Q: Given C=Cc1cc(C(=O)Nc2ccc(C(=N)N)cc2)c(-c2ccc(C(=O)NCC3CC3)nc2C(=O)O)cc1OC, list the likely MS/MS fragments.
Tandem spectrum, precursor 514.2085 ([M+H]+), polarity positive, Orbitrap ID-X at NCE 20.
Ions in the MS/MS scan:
-----
136.0864 | 100% C7H10N3+
335.1385 | 2% C20H19N2O3+
399.1452 | 4% C23H19N4O3+
453.1920 | 12% C27H25N4O3+
470.2184 | 30% C27H28N5O3+
514.2079 | 3% C28H28N5O5+
-----
